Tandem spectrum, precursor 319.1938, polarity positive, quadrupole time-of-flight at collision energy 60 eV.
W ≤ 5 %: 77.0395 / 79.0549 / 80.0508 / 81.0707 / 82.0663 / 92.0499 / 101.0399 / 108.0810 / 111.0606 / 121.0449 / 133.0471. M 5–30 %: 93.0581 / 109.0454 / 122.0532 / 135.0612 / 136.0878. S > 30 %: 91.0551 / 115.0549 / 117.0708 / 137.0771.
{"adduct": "[M+H]+", "neutral_mass": "318.1856", "formula": "C17H23FN4O", "rdbe": "8", "groups": "alcohol; secondary amine; benzene ring; piperidine; aryl fluoride", "smiles": "Cc1cc(F)ccc1C(C)n1cc(CC2(O)CCNCC2)nn1"}
